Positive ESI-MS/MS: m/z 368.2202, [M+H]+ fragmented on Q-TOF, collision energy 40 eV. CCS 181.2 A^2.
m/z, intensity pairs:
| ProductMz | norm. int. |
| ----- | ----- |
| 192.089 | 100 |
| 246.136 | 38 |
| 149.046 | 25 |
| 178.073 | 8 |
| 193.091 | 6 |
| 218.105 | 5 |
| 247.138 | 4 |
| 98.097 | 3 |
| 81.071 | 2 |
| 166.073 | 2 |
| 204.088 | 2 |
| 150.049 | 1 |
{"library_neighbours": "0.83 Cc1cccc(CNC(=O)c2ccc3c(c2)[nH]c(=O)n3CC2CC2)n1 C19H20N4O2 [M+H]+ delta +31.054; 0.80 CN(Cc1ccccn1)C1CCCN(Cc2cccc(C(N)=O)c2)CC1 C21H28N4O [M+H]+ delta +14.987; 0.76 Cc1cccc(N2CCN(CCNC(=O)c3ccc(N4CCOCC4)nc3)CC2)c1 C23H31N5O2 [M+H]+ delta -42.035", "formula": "C19H25N7O", "smiles": "CN(Cc1ccccn1)C1CCCN(c2nc3c(cnn3C)c(=O)[nH]2)CC1"}
